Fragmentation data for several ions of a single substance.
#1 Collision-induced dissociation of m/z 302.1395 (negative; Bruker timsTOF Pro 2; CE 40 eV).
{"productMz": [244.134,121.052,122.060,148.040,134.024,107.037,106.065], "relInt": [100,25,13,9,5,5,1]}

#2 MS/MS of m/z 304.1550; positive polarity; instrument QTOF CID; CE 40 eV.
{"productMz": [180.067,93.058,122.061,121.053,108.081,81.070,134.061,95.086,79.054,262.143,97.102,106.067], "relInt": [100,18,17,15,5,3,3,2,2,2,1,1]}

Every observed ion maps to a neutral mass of 303.1468 from 302.1395 as [M-H]-; 303.1477 from 304.1550 as [M+H]+.
1. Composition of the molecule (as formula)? C17H21NO4
2. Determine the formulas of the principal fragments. from the [M-H]- precursor, 244.134 C15H18NO2-, 148.040 C8H6NO2-, 134.024 C7H4NO2-, 122.060 C7H8NO-
3. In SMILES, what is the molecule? N(C(=O)CC1=CCCCC1)c1ccc(OCC(=O)O)cc1C
